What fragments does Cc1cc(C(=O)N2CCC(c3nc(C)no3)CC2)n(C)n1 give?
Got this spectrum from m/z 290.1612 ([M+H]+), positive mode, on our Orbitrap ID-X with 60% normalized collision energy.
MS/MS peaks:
m/z = 42.0337 | rel = 2 | annotation = C2H4N+,
m/z = 54.0336 | rel = 10 | annotation = C3H4N+,
m/z = 67.0539 | rel = 9 | annotation = C5H7+,
m/z = 82.0648 | rel = 2 | annotation = C5H8N+,
m/z = 83.0236 | rel = 18 | annotation = C3H3N2O+,
m/z = 123.0549 | rel = 100 | annotation = C6H7N2O+,
m/z = 141.0655 | rel = 4
